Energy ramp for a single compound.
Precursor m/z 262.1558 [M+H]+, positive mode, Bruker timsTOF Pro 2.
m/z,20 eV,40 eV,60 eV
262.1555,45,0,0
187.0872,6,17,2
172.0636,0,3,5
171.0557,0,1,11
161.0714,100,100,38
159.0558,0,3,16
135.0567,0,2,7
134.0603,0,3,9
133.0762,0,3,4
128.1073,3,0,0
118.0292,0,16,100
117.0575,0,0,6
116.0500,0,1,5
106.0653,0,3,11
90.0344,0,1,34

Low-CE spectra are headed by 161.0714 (C9H9N2O+); high-CE spectra are headed by 118.0292 (C7H4NO+).
{"formula": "C14H19N3O2", "smiles": "OCCCN1CCN(c2nccc3occc23)CC1"}
